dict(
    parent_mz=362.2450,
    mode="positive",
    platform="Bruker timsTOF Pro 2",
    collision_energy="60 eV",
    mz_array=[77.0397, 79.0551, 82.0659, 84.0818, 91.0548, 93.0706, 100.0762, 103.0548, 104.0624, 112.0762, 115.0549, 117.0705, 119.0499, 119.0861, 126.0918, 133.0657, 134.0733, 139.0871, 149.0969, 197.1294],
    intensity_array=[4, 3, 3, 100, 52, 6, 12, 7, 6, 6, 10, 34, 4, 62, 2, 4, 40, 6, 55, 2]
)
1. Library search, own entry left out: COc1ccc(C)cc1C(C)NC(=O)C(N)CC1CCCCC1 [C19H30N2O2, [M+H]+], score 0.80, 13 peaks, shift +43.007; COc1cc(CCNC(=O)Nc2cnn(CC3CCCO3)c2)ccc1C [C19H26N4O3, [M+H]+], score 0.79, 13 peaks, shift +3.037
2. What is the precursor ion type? [M+H]+
3. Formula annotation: C20H31N3O3
4. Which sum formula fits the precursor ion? C20H32N3O3+
5. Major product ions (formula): 149.0969 C10H13O+, 119.0861 C9H11+, 84.0818 C5H10N+
6. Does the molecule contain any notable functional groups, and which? methoxy, tertiary amine, urea, benzene ring, morpholine, pyrrolidine
7. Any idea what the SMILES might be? C1CN(CC2CCCN2C(=O)NCCc2cc(C)ccc2OC)CCO1
